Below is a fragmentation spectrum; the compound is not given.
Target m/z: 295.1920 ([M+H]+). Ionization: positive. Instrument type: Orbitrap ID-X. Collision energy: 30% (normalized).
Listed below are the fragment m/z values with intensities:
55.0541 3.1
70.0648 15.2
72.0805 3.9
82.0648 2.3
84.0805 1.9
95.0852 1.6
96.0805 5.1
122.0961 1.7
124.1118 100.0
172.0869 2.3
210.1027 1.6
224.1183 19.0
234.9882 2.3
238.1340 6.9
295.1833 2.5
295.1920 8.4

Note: [M+H]+ assumed; M = 295.1920 - 1.0073 = 294.1847 Da.
Formula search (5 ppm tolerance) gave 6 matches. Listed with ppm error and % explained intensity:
C18H22N4 +0.9 ppm, 99%
C15H31FS2 -1.4 ppm, 2%
C8H20F2N10 +2.3 ppm, 99%
C15H23FN4O -2.9 ppm, 81%
C10H26N6O2S +3.2 ppm, 80%
Tie-break: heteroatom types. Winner C18H22N4 (+0.9 ppm, RDBE 10); runner-up C8H20F2N10 needs more element kinds.
Interpretation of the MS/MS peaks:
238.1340 C15H16N3+, loss of C3H7N
224.1183 C14H14N3+, loss of C4H9N
124.1118 C8H14N+, loss of C10H9N3
96.0805 C6H10N+, loss of C12H13N3
72.0805 C4H10N+, loss of C14H13N3
70.0648 C4H8N+, loss of C14H15N3
55.0541 C4H7+, loss of C14H16N4
Observed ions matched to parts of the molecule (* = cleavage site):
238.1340 *CCC(CC*)Nc1cnc(-c2ccccc2)cn1
124.1118 *C1CCN(C2CC2)CC1
The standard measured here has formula C18H22N4 and structure c1ccc(-c2cnc(NC3CCN(C4CC4)CC3)cn2)cc1.
